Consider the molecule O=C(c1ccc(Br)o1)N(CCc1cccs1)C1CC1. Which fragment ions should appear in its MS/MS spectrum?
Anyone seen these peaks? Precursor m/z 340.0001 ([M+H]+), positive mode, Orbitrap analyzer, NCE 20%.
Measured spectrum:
BIG PEAKS (>30%): 151.0574 [C9H11S+], 111.0261 [C6H7S+], 172.9232 [C5H2BrO2+]
MID-SIZE PEAKS (5-30%): 189.9497 [C5H5BrNO2+], 229.9811 [C8H9BrNO2+], 241.9810 [C9H9BrNO2+], 282.9422 [C11H8BrO2S+], 339.9995 [C14H15BrNO2S+]
SMALL PEAKS (<5%): 117.0698, 149.0418 [C9H9S+]
